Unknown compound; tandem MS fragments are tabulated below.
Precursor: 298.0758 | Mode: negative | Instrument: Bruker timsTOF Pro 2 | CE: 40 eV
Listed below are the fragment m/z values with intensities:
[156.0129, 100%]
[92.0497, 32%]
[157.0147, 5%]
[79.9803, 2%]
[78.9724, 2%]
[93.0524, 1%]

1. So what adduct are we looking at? [M-H]-
2. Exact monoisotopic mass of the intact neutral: 299.0827
3. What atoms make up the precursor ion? C13H16NO5S-
4. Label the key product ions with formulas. 156.0129 C6H6NO2S-; 92.0497 C6H6N-
5. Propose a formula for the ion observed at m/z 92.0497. C6H6N-
6. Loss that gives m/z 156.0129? C7H10O3
7. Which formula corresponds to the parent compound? C13H17NO5S
8. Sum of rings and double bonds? 6
9. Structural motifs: carboxylic acid; sulfonamide; benzene ring
10. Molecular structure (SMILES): O=C(O)C1(CNS(=O)(=O)c2ccccc2)CCOCC1
